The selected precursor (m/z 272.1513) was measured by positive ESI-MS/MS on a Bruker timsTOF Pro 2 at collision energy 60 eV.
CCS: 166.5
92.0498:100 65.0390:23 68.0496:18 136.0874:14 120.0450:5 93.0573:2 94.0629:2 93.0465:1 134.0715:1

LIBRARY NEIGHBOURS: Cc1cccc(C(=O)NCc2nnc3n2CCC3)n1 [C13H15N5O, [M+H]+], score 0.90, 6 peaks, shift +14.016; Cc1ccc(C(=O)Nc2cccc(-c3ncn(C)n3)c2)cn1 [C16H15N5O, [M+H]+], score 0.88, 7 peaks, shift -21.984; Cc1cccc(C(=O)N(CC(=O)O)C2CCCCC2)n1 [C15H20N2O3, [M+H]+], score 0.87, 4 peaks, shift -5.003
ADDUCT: [M+H]+
CANDIDATE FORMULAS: C14H17N5O (+2.6 ppm), C12H22N3O2P (-3.5 ppm), C13H22ClN3O (-4.1 ppm), C9H17F4N5 (+7.4 ppm), C11H21N5OS (-9.8 ppm); 14 CHNOPSFCl formulas within 10 ppm
FORMULA: C14H17N5O
PRECURSOR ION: C14H18N5O+
FRAGMENTS: 136.0874 C7H10N3+; 92.0498 C6H6N+; 68.0496 C4H6N+
SMILES: Cc1cncc(C(=O)NC2CCCn3nc(C)nc32)c1
